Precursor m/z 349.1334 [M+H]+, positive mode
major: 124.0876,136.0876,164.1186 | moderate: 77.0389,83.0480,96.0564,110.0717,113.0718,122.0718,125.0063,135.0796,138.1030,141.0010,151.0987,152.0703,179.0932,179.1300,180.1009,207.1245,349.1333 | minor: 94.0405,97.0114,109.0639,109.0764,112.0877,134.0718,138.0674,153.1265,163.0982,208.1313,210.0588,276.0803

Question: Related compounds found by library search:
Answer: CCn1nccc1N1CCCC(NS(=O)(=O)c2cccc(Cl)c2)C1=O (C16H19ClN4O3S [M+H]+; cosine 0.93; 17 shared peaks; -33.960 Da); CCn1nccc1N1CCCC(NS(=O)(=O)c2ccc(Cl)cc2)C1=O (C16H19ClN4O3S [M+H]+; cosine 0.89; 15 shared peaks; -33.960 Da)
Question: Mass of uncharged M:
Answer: 348.1256
Question: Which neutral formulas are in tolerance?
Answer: C16H20N4O3S (+1.5 ppm), C13H21FN4O4S (-1.8 ppm), C15H22ClFN2O4 (+2.6 ppm), C15H25Cl2F3O (+7.7 ppm), C12H22ClN6O2P (+8.9 ppm); 86 CHNOPSFCl formulas within 10 ppm
Question: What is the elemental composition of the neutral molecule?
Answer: C16H20N4O3S
Question: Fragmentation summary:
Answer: 164.1186 C9H14N3+, 151.0987 C7H11N4+, 136.0876 C7H10N3+, 124.0876 C6H10N3+, 77.0389 C6H5+
Question: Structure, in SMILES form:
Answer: N(C1CCCN(c2ccnn2CC)C1=O)S(=O)(=O)c1ccccc1
Question: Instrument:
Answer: Bruker timsTOF Pro 2
Question: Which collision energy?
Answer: 40 eV
Question: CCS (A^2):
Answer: 178.5
